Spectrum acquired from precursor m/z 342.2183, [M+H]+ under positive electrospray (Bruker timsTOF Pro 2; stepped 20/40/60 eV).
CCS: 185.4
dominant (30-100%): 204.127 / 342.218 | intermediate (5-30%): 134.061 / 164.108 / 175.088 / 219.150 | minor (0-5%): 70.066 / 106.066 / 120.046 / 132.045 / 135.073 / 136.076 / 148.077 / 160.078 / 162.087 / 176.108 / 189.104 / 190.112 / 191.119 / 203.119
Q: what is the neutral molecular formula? C20H27N3O2
Which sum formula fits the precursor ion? C20H28N3O2+
Which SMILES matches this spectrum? CCOc1ccccc1N1CCN(Cc2noc3c2CCCC3)CC1
